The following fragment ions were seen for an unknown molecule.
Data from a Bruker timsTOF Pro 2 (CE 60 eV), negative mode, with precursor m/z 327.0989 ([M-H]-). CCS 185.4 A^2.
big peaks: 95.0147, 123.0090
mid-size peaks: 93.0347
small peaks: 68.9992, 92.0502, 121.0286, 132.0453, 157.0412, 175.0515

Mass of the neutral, [M-H]- basis: 327.0989 + 1.0073 = 328.1062 Da
Mass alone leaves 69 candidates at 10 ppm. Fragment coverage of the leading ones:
C17H16N2O5 +0.8 ppm, 100%
C10H16N8O3S -1.3 ppm, 100%
C14H17FN2O6 -2.7 ppm, 100%
C12H17ClN6O3 +3.4 ppm, 100%
C11H17N6O4P +3.9 ppm, 100%
Tie-break: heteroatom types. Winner C17H16N2O5 (+0.8 ppm, RDBE 11); runner-up C10H16N8O3S needs more element kinds.
Formulas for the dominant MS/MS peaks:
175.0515 C9H7N2O2-, loss of C8H8O3
157.0412 C9H5N2O-, loss of C8H10O4
132.0453 C8H6NO-, loss of C9H9NO4
123.0090 C6H3O3-, loss of C11H12N2O2
95.0147 C5H3O2-, loss of C12H12N2O3
93.0347 C6H5O-, loss of C11H10N2O4
Rough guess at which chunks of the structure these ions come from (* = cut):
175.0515 *CC(=O)Nc1ccc(C(N)=O)cc1
132.0453 *CC(=O)Nc1ccc(*)cc1
In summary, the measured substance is C(=O)(COc1ccc2c(c1)OCCO2)Nc1ccc(C(N)=O)cc1, of composition C17H16N2O5.
